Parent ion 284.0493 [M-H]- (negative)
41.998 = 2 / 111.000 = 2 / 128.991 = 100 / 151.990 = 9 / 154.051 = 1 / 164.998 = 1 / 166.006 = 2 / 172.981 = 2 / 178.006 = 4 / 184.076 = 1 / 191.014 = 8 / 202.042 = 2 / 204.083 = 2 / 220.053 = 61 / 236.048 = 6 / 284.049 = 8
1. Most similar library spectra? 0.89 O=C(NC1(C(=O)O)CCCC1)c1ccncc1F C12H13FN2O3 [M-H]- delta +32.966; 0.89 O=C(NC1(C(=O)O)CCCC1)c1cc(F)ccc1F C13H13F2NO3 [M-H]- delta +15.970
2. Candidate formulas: C13H13ClFNO3 (-0.8 ppm), C9H12ClN7S (+0.8 ppm), C8H14Cl2FN5O (+2.2 ppm); 20 CHNOPSFCl formulas within 5 ppm
3. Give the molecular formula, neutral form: C13H13ClFNO3
4. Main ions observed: 236.048 C12H11ClNO2-, 220.053 C12H11ClNO-, 178.006 C9H5ClNO-, 151.990 C7H3ClNO-, 128.991 C6H3ClF-
5. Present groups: carboxylic acid; amide; benzene ring; aryl fluoride; aryl chloride
6. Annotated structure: O=C(NC1(C(=O)O)CCCC1)c1cc(Cl)ccc1F
7. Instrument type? Orbitrap ID-X
8. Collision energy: NCE 30%
